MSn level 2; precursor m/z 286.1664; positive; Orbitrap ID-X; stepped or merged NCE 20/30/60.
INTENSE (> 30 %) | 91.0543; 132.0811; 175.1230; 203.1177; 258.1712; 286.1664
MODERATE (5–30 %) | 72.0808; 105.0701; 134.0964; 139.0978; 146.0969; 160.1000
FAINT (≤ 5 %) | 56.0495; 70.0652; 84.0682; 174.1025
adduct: [M+H]+
formula: C15H19N5O
smiles: Cn1ncnc1CN1CCN(Cc2ccccc2)C(=O)C1
